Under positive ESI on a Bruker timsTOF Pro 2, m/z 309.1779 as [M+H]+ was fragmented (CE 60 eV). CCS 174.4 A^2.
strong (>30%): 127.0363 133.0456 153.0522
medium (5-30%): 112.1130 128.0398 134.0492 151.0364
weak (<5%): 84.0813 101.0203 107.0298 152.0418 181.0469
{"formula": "C17H22F2N2O", "groups": "amide; primary amine; benzene ring; piperidine; aryl fluoride", "smiles": "CC(N)C1CCCN(C(=O)C2CC2c2cc(F)ccc2F)C1"}
